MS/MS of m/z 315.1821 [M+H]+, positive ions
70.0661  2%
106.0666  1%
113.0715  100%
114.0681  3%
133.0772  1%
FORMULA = C17H22N4O2
NAME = 2-(2-oxo-1,3-diazinan-1-yl)-N-(1-propyl-1H-indol-5-yl)acetamide
SMILES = O=C1NCCCN1CC(=O)Nc1ccc2c(ccn2CCC)c1
INSTRUMENT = Bruker timsTOF Pro 2
COLLISION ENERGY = 60 eV
CCS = 177.8
